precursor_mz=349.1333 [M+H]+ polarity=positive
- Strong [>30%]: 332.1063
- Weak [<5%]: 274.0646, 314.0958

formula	C16H20N4O3S
smiles	CC1(C)Cc2c(sc(NC(=O)c3ccn[nH]3)c2C(N)=O)C(C)(C)O1
instrument	Orbitrap ID-X
collision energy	NCE 20%
